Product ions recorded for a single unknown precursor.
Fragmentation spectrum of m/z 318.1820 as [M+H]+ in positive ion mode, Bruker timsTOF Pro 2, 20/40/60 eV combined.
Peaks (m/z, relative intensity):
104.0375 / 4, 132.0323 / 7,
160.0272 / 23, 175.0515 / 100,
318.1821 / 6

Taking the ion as [M+H]+, the neutral mass is 318.1820 - 1.0073 = 317.1747 Da.
For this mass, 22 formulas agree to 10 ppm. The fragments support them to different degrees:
C10H23N9OS +0.3 ppm, 95%
C14H24FN3O4 -1.1 ppm, 75%
C8H25FN7O3P +2.1 ppm, 78%
C17H23N3O3 +2.5 ppm, 100%
C12H24ClN7O +5.2 ppm, 92%
Assigned: C17H23N3O3; ppm error +2.5; rings + double bonds 8.
Sub-formulas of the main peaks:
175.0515 C9H7N2O2+, loss of C8H17NO
160.0272 C8H4N2O2+, loss of C9H20NO
132.0323 C7H4N2O+, loss of C10H20NO2
104.0375 C6H4N2+, loss of C11H20NO3
Hence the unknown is C1CCCC(C(C)(C)NC(=O)c2cnn3cccc(OC)c23)O1, corresponding to C17H23N3O3.
